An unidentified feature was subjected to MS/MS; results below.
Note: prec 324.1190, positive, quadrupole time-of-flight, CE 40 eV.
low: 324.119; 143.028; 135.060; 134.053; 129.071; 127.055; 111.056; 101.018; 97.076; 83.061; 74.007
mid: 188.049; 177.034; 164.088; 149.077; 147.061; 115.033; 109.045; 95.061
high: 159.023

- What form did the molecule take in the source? [M+H]+
- Formula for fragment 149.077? C10H10F+
- Which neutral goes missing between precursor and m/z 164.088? C5H8N2O2S
- Write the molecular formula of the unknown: C15H18FN3O2S
- Rings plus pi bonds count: 8
- Putative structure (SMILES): n1c(S(=O)(=O)N2CCC(c3ccc(F)cc3)C2)cn(C)c1C
